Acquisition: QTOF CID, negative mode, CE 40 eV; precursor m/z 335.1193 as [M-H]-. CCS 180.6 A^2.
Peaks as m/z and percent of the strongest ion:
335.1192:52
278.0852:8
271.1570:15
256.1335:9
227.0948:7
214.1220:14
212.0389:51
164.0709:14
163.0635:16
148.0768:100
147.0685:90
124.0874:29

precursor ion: C15H19N4O3S-
fragments: 212.0389 C9H10NO3S-, 148.0768 C9H10NO-, 124.0874 C6H10N3-
formula: C15H20N4O3S
groups: amide, aniline nitrogen, sulfonamide, benzene ring, pyrazole
name: N-{4-[(1,3,4-trimethyl-1H-pyrazol-5-yl)sulfamoyl]phenyl}propanamide
smiles: CCC(=O)Nc1ccc(S(=O)(=O)Nc2c(C)c(C)nn2C)cc1
